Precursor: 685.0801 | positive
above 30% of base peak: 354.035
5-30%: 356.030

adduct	[2M+Na]+
formula	C15H13N3O2S2
precursor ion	C30H26N6NaO4S4+
instrument	Bruker timsTOF Pro 2
collision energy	20 eV
ccs	232.0
